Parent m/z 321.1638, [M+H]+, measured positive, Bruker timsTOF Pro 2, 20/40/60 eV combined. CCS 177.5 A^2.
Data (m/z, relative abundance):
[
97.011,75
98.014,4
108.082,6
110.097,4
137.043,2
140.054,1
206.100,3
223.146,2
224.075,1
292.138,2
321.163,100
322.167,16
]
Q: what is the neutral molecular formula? C17H24N2O2S
What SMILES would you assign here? C=CCOCC(=O)N(Cc1ccsc1)C1CC12CCNCC2
